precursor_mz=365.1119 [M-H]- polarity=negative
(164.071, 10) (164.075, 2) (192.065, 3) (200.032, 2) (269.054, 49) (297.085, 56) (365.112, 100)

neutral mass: 366.1191
formula: C18H17F3N2O3
fragments: 297.085 C14H12F3N2O2-, 269.054 C12H8F3N2O2-, 164.071 C9H10NO2-
rdbe: 10
smiles: c1ccoc1C(=O)N1CCCC1C(=O)NCc1cccc(C(F)(F)F)c1
instrument: Bruker timsTOF Pro 2
collision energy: 20 eV
ccs: 182.6
